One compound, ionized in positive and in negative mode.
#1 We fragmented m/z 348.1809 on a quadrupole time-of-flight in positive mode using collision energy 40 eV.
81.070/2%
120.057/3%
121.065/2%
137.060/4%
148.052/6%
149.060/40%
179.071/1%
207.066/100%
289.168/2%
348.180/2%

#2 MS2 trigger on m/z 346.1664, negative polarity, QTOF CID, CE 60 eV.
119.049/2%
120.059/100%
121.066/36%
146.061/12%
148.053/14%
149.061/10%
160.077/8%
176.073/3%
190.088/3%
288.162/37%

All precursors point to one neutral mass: 347.1736 from 348.1809 as [M+H]+, 347.1737 from 346.1664 as [M-H]-.
Predicted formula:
C19H25NO5
What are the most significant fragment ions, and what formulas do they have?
from the [M+H]+ precursor, 207.066 C11H11O4+, 149.060 C9H9O2+, 148.052 C9H8O2+, 137.060 C8H9O2+, 120.057 C8H8O+
Assigned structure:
Cc1cc(C(=O)N2CCOC3CCCCC32)cc(C)c1OCC(=O)O
